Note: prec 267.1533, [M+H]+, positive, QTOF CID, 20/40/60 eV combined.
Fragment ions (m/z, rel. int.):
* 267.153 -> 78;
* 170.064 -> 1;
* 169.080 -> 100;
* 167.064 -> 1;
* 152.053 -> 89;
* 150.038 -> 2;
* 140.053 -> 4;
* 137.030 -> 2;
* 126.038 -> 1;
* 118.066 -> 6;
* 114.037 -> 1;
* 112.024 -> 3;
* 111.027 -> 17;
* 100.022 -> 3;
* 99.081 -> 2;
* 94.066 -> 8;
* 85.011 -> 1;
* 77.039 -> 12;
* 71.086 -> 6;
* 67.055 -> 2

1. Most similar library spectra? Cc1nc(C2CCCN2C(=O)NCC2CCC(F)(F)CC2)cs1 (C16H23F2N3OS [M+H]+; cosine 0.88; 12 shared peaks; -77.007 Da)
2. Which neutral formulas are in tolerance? C14H22N2OS (+2.8 ppm), C13H27ClOS (-4.1 ppm), C10H22N2O6 (-6.6 ppm), C16H20F2O (-8.3 ppm); 15 CHNOPSFCl formulas within 10 ppm
3. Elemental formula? C14H22N2OS
4. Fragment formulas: 169.080 C8H13N2S+; 152.053 C8H10NS+; 111.027 C6H7S+
5. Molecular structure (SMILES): CCC(CC)C(=O)N1CCCC1c1csc(C)n1
